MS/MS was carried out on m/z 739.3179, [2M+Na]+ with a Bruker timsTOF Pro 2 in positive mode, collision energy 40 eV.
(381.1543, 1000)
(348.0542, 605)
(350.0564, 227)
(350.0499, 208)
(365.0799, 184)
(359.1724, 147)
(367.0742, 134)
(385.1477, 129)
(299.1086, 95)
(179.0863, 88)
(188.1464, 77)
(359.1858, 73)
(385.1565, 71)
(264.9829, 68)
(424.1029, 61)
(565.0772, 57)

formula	C18H22N4O4
precursor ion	C36H44N8NaO8+
smiles	CCOc1nc(C)ccc1C(=O)N1CC2COCC2(c2nnc(C)o2)C1
